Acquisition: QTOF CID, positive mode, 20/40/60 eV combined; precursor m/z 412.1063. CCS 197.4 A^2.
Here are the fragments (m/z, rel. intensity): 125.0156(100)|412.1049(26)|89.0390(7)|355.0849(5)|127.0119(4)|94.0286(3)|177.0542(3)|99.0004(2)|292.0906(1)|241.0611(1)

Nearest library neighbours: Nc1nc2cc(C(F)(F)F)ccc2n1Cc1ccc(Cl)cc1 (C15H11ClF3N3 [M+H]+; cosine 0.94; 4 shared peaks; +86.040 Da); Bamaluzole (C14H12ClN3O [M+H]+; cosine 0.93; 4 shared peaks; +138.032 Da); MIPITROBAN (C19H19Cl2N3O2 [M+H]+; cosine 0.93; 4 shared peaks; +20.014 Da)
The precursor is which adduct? [M+H]+
Mass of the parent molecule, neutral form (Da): 411.0986
Formulas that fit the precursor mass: C21H18ClN3O4 (+1.1 ppm), C20H18N3O5P (+1.5 ppm), C18H19ClFN3O5 (-1.7 ppm), C11H19Cl2F4N7O (+6.3 ppm), C19H17F4N3OS (-9.3 ppm); 204 CHNOPSFCl formulas within 10 ppm
What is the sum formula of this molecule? C21H18ClN3O4
Fragment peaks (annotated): 355.0849 C19H16ClN2O3+, 125.0156 C7H6Cl+, 89.0390 C7H5+
Sum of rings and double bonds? 14
Which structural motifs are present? amide, benzene ring, pyridine, aryl chloride
Output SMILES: c1(NC(=O)c2ccc(=O)n(Cc3ccccc3Cl)c2)cccc(OCC(N)=O)c1
Putative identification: N-[3-(carbamoylmethoxy)phenyl]-1-[(2-chlorophenyl)methyl]-6-oxo-1,6-dihydropyridine-3-carboxamide
